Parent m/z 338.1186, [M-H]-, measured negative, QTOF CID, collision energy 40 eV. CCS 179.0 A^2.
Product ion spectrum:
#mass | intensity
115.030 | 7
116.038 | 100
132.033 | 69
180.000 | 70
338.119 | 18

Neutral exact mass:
339.1253
Which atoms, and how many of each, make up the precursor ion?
C15H20N3O4S-
Which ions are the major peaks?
180.000 C7H4N2O2S-, 116.038 C7H4N2-, 115.030 C7H3N2-
Which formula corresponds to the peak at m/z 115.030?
C7H3N2-
How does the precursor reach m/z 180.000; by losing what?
C8H16NO2
What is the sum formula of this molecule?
C15H21N3O4S
Rings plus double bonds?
7
Functional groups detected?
methoxy; sulfonamide; pyridine; morpholine
Enter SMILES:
COCC1CN(S(=O)(=O)c2c[nH]c3ncccc23)CC(C)(C)O1
